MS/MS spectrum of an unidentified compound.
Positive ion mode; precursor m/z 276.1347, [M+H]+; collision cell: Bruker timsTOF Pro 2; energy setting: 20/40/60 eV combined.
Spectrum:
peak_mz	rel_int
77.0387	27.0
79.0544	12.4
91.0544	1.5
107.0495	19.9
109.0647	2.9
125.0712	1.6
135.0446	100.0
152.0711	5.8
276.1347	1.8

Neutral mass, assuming [M+H]+: 276.1347 - 1.0073 = 275.1274 Da.
Of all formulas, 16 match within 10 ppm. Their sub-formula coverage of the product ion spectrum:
C6H19ClFN7O2 +0.5 ppm, 76%
C14H17N3O3 +1.6 ppm, 100%
C9H18ClN7O +4.7 ppm, 100%
C8H18N7O2P +5.3 ppm, 100%
Result: C14H17N3O3 (+1.6 ppm, RDBE 8). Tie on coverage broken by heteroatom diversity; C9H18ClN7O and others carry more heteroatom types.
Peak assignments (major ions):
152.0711 C8H10NO2+, loss of C6H8N2O
135.0446 C8H7O2+, loss of C6H11N3O
107.0495 C7H7O+, loss of C7H11N3O2
79.0544 C6H7+, loss of C8H11N3O3
77.0387 C6H5+, loss of C8H13N3O3; phenyl
Portions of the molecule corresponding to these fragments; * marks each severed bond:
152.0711 *NC(=O)c1ccc(C)c(O)c1
135.0446 *C(=O)c1ccc(C)c(O)c1
107.0495 *c1ccc(C)c(O)c1
Everything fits 3-hydroxy-4-methyl-N-[2-(5-methyl-1,2,4-oxadiazol-3-yl)propan-2-yl]benzamide, C14H17N3O3, SMILES Cc1nc(C(C)(C)NC(=O)c2ccc(C)c(O)c2)no1.
